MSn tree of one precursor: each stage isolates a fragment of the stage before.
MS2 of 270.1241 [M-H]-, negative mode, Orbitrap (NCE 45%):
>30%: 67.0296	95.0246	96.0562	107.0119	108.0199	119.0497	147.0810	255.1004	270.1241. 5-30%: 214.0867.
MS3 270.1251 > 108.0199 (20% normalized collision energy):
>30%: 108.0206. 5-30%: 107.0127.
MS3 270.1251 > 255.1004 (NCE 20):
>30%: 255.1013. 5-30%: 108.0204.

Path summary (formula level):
C15H16N3O2- -(C11H14O)-> C4H2N3O-
C15H16N3O2- -(CH3)-> C14H13N3O2-
Question: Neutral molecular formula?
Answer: C15H17N3O2
Question: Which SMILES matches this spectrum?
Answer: Cn1cc(NC(=O)c2cccc(C3CCOC3)c2)cn1
